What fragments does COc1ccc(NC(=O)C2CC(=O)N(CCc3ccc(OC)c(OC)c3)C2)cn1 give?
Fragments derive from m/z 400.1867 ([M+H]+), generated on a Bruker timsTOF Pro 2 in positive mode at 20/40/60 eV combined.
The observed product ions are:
103.0552 24 C8H7+
105.0710 49 C8H9+
110.0483 38 C5H6N2O+
121.0658 30 C8H9O+
125.0720 73 C6H9N2O+
133.0660 38 C9H9O+
134.0735 56
135.0449 44 C8H7O2+
150.0687 179
162.0922 30 C10H12NO+
165.0919 586 C10H13O2+
177.0916 24 C11H13O2+
179.0831 248 C9H11N2O2+
194.1183 153 C11H16NO2+
207.0774 207 C10H11N2O3+
400.1887 999 C21H26N3O5+
